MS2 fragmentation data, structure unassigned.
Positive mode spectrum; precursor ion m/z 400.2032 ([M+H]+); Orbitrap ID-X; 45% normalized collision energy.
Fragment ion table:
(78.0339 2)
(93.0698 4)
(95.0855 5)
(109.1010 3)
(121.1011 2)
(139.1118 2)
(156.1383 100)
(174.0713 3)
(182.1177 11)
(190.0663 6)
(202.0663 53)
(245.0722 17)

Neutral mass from [M+H]+: 400.2032 - 1.0073 = 399.1959 Da.
Candidates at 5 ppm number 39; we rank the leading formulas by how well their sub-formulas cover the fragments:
C22H26FN3O3 +0.3 ppm, 100%
C15H26FN9OS -1.5 ppm, 100%
C17H29N5O4S +4.8 ppm, 100%
C13H28F2N7O3P 0.0 ppm, 99%
C22H26FN3O3 and C17H29N5O4S explain the fragments about equally well. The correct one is C22H26FN3O3 (+0.3 ppm, RDBE 11).
Peak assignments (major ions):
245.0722 C13H10FN2O2+, loss of C9H17NO
202.0663 C12H9FNO+, loss of C10H18N2O2
190.0663 C11H9FNO+, loss of C11H18N2O2
182.1177 C10H16NO2+, loss of C12H11FN2O
156.1383 C9H18NO+, loss of C13H9FN2O2
95.0855 C7H11+, loss of C15H16FN3O3
93.0698 C7H9+, loss of C15H18FN3O3
Explained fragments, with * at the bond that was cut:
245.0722 *C(=O)NCc1ccc(Oc2cccnc2)c(F)c1
202.0663 *Cc1ccc(Oc2cccnc2)c(F)c1
190.0663 *c1ccc(Oc2cccnc2)c(F)c1
182.1177 *C(=O)N1CCC(C2CCOCC2)C1
In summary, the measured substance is O=C(NCc1ccc(Oc2cccnc2)c(F)c1)N1CCC(C2CCOCC2)C1, of composition C22H26FN3O3.
Any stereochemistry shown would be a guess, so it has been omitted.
